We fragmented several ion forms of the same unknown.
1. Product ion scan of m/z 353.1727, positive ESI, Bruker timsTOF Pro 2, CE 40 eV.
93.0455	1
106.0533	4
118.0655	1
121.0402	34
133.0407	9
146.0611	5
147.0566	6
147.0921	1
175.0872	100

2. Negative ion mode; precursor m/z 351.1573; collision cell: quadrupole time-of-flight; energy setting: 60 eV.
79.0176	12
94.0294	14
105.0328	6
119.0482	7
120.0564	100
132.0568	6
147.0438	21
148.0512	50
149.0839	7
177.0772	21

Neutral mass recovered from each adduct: 352.1654 from 353.1727 as [M+H]+; 352.1646 from 351.1573 as [M-H]-.
{"formula": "C18H20N6O2", "fragments": "from the [M+H]+ precursor, 175.0872 C10H11N2O+; 147.0566 C8H7N2O+; 146.0611 C9H8NO+; 133.0407 C7H5N2O+; 121.0402 C6H5N2O+", "smiles": "O=C(NCCc1nnc(-c2ccco2)[nH]1)c1ccc(NCC2CC2)nc1"}
